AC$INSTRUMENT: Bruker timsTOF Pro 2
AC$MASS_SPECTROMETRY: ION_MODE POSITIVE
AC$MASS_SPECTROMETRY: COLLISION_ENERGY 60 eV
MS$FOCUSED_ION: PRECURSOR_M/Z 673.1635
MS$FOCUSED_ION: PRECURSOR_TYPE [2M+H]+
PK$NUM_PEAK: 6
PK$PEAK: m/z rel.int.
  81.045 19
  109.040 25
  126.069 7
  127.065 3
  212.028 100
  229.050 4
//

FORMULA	C15H14ClFN4O2
SMILES	O=C(Cc1ccn[nH]1)NC1CC(=O)N(c2ccc(Cl)c(F)c2)C1
